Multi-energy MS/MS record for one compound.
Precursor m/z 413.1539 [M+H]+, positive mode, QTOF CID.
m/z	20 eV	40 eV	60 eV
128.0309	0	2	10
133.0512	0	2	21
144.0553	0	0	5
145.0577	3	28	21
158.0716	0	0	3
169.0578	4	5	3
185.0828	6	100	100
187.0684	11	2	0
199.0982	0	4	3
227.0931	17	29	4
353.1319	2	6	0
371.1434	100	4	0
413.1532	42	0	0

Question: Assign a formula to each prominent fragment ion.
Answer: 371.1434 C18H17F2N6O+, 227.0931 C12H11N4O+, 187.0684 C8H9F2N2O+, 145.0577 C6H7F2N2+
Question: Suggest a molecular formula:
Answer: C20H18F2N6O2
Question: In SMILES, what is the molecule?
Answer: CC(=O)Nc1cc(F)c(F)cc1NC(=O)CCc1c(C)nc2c(C#N)cnn2c1C
